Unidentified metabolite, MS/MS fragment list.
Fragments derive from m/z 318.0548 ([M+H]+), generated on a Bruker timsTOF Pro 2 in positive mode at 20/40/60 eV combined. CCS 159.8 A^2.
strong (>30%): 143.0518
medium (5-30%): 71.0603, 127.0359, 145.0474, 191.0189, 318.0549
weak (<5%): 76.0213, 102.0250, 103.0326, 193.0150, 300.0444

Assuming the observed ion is [M+H]+, M is 318.0548 - 1.0073 = 317.0475 Da.
Of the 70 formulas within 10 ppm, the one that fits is C12H13F2N3OS2 (+2.2 ppm, RDBE 7).
Taking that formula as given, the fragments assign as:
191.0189 C5H9N3OS2+, loss of C7H5F2
145.0474 C7H10FS+, loss of C5H4FN3OS
For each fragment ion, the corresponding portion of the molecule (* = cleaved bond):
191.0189 *S(=O)Cc1nsc(N(C)C)n1
Pretty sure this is CN(C)c1nc(CS(=O)Cc2c(F)cccc2F)ns1 - formula checks out as C12H13F2N3OS2.
